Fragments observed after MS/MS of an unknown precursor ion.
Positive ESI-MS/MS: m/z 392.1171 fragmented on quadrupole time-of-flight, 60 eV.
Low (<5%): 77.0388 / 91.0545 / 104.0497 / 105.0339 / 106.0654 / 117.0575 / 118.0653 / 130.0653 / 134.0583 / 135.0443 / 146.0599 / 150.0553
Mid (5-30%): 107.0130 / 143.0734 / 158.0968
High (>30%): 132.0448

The [M+H]+ assignment implies a neutral mass of 392.1171 - 1.0073 = 391.1098 Da.
137 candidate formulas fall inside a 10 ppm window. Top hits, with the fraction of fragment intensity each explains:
C14H16F3N5O5 -1.4 ppm, 98%
C17H15F2N5O4 +1.6 ppm, 98%
C19H21NO6S +2.2 ppm, 97%
C19H21NO6S and C14H16F3N5O5 tie on the fragments. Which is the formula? C19H21NO6S (+2.2 ppm, RDBE 10).
My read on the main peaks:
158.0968 C11H12N+, loss of C8H10O6S
150.0553 C8H8NO2+, loss of C11H14O4S
143.0734 C10H9N+, loss of C9H13O6S
135.0443 C8H7O2+, loss of C11H15NO4S
132.0448 C8H6NO+, loss of C11H16O5S
107.0130 C6H3O2+, loss of C13H19NO4S
77.0388 C6H5+, loss of C13H17NO6S; phenyl
Likely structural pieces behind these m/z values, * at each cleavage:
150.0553 *CN(*)c1ccccc1C(=O)O
135.0443 *c1ccc2c(c1)OCCO2
77.0388 *c1ccccc1*
Correct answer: CCCCN(c1ccccc1C(=O)O)S(=O)(=O)c1ccc2c(c1)OCCO2 with formula C19H21NO6S
